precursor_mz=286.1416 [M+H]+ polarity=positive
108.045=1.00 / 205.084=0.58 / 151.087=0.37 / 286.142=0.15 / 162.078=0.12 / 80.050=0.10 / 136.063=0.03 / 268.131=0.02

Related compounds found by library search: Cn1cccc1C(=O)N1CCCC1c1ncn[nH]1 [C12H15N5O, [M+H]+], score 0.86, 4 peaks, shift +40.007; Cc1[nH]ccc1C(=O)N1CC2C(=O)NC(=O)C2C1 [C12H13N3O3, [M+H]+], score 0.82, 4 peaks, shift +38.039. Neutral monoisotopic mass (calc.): 285.1338. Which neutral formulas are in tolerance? C11H24ClNO5 (+0.1 ppm), C13H15N7O (+1.8 ppm), C7H20ClN7O3 (+9.5 ppm); 25 CHNOPSFCl formulas within 10 ppm. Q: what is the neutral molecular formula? C13H15N7O. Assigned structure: Cn1cccc1C(=O)NCCNc1ncc2[nH]ncc2n1. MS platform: Bruker timsTOF Pro 2. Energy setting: 20/40/60 eV combined. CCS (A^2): 165.2.
